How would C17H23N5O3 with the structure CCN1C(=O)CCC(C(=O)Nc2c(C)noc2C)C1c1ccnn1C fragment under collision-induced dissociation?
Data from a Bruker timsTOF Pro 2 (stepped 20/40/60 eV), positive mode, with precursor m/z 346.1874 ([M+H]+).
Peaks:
(83.061,0.22); (98.061,0.14); (121.077,0.19); (126.092,0.10); (138.103,0.10); (147.056,0.39); (152.072,0.06); (161.072,0.11); (163.087,0.15); (189.067,0.67); (208.145,0.20); (218.093,0.06); (234.125,1.00); (260.104,0.15); (301.131,0.11); (346.188,0.21)
CCS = 186.4
